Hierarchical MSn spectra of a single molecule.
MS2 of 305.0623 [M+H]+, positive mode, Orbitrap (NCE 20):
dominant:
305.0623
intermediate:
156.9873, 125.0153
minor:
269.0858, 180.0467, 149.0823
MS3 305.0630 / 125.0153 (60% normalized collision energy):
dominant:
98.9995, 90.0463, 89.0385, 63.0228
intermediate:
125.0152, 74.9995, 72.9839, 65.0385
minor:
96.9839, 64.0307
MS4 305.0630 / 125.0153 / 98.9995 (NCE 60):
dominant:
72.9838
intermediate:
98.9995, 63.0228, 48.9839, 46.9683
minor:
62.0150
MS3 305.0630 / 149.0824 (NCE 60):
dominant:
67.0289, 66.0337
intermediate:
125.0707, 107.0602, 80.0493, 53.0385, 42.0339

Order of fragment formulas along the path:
C14H14ClN4S+, minus C7H8N4S gives C7H6Cl+, minus C2H2 gives C5H4Cl+
C14H14ClN4S+, minus C7H5ClS gives C7H9N4+
FORMULA	C14H13ClN4S
SMILES	Cc1cc(C)n2c(SCc3ccccc3Cl)nnc2n1
